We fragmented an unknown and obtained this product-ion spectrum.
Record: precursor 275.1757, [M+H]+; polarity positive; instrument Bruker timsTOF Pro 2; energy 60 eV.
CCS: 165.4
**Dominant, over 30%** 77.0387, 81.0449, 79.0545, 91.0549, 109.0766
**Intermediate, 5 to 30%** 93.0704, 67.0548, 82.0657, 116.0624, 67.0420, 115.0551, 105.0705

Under [M+H]+, neutral M equals 275.1757 - 1.0073 = 274.1684 Da.
Only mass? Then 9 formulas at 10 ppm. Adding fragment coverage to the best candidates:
C16H22N2O2 +1.1 ppm, 100%
C9H22N8S -1.4 ppm, 96%
C9H19FN8O +6.7 ppm, 98%
On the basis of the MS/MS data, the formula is C16H22N2O2 (+1.1 ppm; 7 rings and double bonds).
Candidate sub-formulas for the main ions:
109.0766 C6H9N2+, loss of C10H14O2
91.0549 C7H7+, loss of C9H16N2O2
81.0449 C4H5N2+, loss of C12H18O2
79.0545 C6H7+, loss of C10H16N2O2
77.0387 C6H5+, loss of C10H18N2O2
Fragment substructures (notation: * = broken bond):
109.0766 *n1cc(C2CC2)cn1
With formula C16H22N2O2, the structure that explains the spectrum is C1CCC2(CCC2)CC1(C(=O)O)n1cc(C2CC2)cn1.
A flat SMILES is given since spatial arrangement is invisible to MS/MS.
